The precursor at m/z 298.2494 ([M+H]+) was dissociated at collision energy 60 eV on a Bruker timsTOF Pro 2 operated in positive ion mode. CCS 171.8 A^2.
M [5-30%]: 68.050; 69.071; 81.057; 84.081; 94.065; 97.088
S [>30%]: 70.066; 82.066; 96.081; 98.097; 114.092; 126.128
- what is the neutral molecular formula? C16H31N3O2
- Compound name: N-(1-ethyl-3-methylpiperidin-4-yl)-N-methyl-2-{[(oxolan-2-yl)methyl]amino}acetamide
- What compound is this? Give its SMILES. CC1CN(CC)CCC1N(C)C(=O)CNCC1CCCO1
